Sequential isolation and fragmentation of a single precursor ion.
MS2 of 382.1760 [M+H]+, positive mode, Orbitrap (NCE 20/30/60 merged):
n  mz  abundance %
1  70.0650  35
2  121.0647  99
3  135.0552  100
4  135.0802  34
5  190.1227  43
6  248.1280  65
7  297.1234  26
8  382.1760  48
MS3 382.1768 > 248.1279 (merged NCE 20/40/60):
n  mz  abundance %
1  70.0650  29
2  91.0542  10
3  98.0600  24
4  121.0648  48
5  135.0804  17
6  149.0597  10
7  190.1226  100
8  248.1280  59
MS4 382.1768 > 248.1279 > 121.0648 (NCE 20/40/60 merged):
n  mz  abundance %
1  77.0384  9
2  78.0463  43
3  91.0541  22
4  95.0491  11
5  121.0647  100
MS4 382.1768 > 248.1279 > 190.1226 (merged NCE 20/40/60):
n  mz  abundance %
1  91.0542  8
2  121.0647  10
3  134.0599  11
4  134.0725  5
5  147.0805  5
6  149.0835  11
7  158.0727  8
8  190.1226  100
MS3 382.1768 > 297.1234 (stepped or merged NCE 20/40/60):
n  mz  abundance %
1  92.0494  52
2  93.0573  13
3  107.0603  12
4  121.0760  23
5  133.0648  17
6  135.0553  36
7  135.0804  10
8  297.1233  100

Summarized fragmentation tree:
C21H24N3O4+ -(C7H6N2O)-> C14H18NO3+ -(C6H9NO2)-> C8H9O+
C21H24N3O4+ -(C7H6N2O)-> C14H18NO3+ -(C2H2O2)-> C12H16NO+
C21H24N3O4+ -(C4H7NO)-> C17H17N2O3+
Q: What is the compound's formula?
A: C21H23N3O4
Q: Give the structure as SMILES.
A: c1cnccc1CNC(=O)C1OCC(=O)N(C2CC2)C1c1ccc(OC)cc1
